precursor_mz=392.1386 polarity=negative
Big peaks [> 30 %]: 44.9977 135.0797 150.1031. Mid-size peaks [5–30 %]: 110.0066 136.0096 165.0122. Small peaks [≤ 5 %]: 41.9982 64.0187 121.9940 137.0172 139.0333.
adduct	[M+HCOO]-
formula	C16H21N5O2S
fragments	165.0122 C7H5N2OS-; 150.1031 C8H12N3-; 137.0172 C6H5N2S-; 136.0096 C6H4N2S-; 135.0797 C7H9N3-; 121.9940 C5H2N2S-; 110.0066 C5H4NS-
diagnostic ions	41.9982 = cyanate
smiles	Cc1ccc(NC(=O)NCc2nc3c(s2)COCC3)c(N(C)C)n1
instrument	Orbitrap ID-X
collision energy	60% (normalized)
